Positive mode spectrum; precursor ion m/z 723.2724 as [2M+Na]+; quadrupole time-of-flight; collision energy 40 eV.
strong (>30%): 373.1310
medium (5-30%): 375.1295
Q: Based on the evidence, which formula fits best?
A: C16H22N4O3S
